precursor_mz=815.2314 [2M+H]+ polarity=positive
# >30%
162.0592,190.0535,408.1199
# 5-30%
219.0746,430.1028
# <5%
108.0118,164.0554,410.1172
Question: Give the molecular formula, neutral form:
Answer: C16H20F3N3O4S
Question: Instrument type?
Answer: Bruker timsTOF Pro 2
Question: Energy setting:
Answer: stepped 20/40/60 eV
Question: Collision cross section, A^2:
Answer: 249.9
